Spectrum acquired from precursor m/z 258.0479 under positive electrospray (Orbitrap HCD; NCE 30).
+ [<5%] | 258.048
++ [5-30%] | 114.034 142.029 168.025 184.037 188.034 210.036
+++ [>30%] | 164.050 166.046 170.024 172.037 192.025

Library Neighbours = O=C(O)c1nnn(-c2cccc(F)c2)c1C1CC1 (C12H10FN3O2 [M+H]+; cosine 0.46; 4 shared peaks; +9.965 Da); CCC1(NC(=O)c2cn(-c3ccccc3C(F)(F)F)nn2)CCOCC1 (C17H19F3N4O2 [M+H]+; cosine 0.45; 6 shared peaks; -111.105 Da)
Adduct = [M+H]+
Candidate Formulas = C7H13ClFN3O2S (+2.0 ppm), C13H5F2N3O (+2.2 ppm), C10H6F3N3O2 (-2.3 ppm), C6H12ClN3O6 (-3.3 ppm), C11H10F2NO2P (-4.3 ppm); 13 CHNOPSFCl formulas within 5 ppm
Formula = C10H6F3N3O2
Precursor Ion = C10H7F3N3O2+
Smiles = O=C(O)c1cn(-c2ccccc2C(F)(F)F)nn1
